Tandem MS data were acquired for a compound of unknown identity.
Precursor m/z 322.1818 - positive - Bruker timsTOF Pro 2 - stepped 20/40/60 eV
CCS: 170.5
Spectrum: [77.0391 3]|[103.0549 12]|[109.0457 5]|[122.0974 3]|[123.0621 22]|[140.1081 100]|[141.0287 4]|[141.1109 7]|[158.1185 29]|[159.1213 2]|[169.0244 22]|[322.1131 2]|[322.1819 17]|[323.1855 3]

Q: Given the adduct [M+H]+, what is the neutral mass? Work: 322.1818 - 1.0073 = 321.1745 Da.
23 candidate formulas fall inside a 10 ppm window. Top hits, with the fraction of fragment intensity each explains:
C18H24FNO3 +1.6 ppm, 82%
C11H21F2N7O2 +6.4 ppm, 78%
C13H22F3N5O -9.7 ppm, 78%
C14H20FN7O +9.9 ppm, 82%
The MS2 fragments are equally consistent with C18H24FNO3 and with C14H20FN7O; C18H24FNO3 is the formula (+1.6 ppm, RDBE 7).
Fragment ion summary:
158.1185 C8H16NO2+, loss of C10H9FO
140.1081 C8H14NO+, loss of C10H11FO2
123.0621 C8H8F+, loss of C10H17NO3
109.0457 C7H6F+, loss of C11H19NO3; fluorobenzyl
77.0391 C6H5+, loss of C12H20FNO3; phenyl
Substructures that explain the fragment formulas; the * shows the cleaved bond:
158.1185 *N1CCCCC1CCC(=O)O
123.0621 *C(C)c1cccc(F)c1
109.0457 *C(*)c1cccc(F)c1
77.0391 *c1cccc(*)c1
The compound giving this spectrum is 3-{1-[3-(3-fluorophenyl)butanoyl]piperidin-2-yl}propanoic acid, C18H24FNO3, SMILES C(C(=O)N1CCCCC1CCC(=O)O)C(C)c1cccc(F)c1.
